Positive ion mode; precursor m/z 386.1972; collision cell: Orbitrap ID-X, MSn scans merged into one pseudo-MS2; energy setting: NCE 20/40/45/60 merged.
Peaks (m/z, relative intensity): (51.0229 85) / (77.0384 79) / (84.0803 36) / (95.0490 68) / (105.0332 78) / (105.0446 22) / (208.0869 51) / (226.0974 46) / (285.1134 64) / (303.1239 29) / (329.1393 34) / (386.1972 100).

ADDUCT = [M+H]+
CANDIDATE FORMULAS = C23H23N5O (-0.9 ppm), C17H28ClF4N3 (-2.2 ppm), C16H29F2NO7 (-3.3 ppm), C13H32N5O4PS (-3.5 ppm), C20H24FN5O2 (-3.8 ppm); 28 CHNOPSFCl formulas within 5 ppm
FORMULA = C23H23N5O
GROUPS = tertiary amine, benzene ring, pyridine, piperazine
SMILES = Cc1ccc2nc(N3CCN(C)CC3)c(-c3noc(-c4ccccc4)n3)cc2c1
NAME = 6-methyl-2-(4-methylpiperazin-1-yl)-3-(5-phenyl-1,2,4-oxadiazol-3-yl)quinoline
